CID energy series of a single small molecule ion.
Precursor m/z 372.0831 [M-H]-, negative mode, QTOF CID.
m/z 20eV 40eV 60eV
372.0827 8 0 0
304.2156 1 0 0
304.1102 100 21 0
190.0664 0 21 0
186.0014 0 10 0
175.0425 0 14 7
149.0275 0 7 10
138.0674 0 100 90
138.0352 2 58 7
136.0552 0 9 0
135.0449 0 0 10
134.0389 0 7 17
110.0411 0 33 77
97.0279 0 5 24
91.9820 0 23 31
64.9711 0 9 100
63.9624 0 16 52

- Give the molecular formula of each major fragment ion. 138.0674 C6H8N3O-, 91.9820 CH2NO2S-, 64.9711 HO2S-, 63.9624 O2S-
- Which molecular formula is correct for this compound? C15H17F2N3O4S
- 2D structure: Cc1noc(C2CCC(CNS(=O)(=O)Cc3ccc(F)cc3F)O2)n1
- Name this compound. 1-(2,4-difluorophenyl)-N-{[(2R,5S)-5-(3-methyl-1,2,4-oxadiazol-5-yl)oxolan-2-yl]methyl}methanesulfonamide
